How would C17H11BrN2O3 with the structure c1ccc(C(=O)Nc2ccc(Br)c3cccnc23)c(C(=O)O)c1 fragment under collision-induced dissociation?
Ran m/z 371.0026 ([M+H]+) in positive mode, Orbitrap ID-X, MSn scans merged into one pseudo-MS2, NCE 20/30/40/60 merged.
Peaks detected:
352.992 / 11 "C17H10BrN2O2+"
222.986 / 100 "C9H8BrN2+"
149.023 / 85 "C8H5O3+"
144.068 / 62 "C9H8N2+"
121.039 / 10
121.028 / 16 "C7H5O2+"
117.057 / 23
65.038 / 50
